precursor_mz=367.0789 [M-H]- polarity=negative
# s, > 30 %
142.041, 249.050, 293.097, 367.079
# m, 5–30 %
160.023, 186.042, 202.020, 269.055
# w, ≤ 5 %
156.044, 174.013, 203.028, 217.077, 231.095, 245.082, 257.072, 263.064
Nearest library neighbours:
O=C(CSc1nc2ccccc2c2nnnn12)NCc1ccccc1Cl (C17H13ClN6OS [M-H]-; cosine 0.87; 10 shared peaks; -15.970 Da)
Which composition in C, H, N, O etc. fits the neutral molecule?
C17H13FN6OS
What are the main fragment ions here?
202.020 C8H4N5S-; 160.023 C9H6NS-
Assign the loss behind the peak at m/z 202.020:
C9H8FNO
Which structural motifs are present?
amide, thioether, benzene ring, pyrimidine, aryl fluoride
Identify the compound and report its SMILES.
O=C(CSc1nc2ccccc2c2nnnn12)NCc1ccccc1F
MS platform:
Bruker timsTOF Pro 2
CE:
20 eV
CCS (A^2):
181.0
